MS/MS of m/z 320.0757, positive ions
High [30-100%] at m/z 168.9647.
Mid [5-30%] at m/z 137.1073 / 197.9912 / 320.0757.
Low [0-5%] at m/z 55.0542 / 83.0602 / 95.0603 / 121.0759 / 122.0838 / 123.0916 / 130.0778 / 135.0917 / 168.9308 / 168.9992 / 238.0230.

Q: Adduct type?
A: [M+H]+
Q: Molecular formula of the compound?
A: C15H18BrN3
Q: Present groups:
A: tertiary amine; benzene ring; pyrazole; aryl bromide
Q: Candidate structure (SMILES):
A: N1(Cc2cccc(Br)c2)CC(Cn2cc(C)cn2)C1
Q: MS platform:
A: Orbitrap ID-X
Q: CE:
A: 45% (normalized)
